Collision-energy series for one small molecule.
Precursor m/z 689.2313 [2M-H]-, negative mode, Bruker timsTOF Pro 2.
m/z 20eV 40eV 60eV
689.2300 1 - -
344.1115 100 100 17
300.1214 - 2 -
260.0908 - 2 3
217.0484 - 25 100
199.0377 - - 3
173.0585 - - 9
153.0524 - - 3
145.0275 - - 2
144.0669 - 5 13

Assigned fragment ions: 344.1115 C16H17F3NO4-, 144.0669 C6H10NO3-. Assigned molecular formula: C16H18F3NO4. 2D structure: C(=O)(O)CC1CN(C(=O)CCc2ccc(C(F)(F)F)cc2)CCO1.
